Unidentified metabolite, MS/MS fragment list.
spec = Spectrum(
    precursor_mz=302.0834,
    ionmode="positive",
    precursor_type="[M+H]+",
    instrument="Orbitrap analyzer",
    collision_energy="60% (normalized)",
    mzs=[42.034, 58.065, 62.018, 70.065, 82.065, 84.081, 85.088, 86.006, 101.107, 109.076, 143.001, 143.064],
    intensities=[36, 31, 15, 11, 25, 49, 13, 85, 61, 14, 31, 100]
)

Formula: C11H16ClN5OS
Smiles: CN1CCN(C(=S)NC(=O)c2nn(C)cc2Cl)CC1
